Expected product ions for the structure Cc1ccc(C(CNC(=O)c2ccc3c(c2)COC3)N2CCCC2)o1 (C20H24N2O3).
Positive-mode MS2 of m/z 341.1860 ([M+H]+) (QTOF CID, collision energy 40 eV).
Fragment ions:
strong (>30%): 119.050 [C8H7O+] 147.045 [C9H7O2+]
medium (5-30%): 91.055 [C7H7+]
Ion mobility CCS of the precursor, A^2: 187.5
